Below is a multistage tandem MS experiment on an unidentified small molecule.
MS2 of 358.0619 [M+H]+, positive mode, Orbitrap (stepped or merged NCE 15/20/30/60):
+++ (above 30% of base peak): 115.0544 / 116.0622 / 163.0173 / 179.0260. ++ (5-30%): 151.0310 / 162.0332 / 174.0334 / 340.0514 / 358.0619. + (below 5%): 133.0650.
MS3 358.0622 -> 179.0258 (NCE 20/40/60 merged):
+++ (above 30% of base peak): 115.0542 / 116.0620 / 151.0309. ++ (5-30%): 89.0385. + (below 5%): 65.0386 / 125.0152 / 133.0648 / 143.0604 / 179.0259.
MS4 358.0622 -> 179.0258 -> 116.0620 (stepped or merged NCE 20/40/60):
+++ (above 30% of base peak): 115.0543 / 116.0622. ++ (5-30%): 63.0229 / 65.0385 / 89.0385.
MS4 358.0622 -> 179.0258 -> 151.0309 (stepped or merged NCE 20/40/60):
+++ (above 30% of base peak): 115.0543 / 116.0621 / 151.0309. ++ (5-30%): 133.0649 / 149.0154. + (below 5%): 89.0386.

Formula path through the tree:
C14H17ClN3O4S+ -(C4H9N3O3S)-> C10H8ClO+ -(CClO)-> C9H8+
C14H17ClN3O4S+ -(C4H9N3O3S)-> C10H8ClO+ -(CO)-> C9H8Cl+
Elemental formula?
C14H16ClN3O4S
Can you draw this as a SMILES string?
Cn1cnc(S(=O)(=O)NCC(Cc2ccccc2Cl)C(=O)O)c1
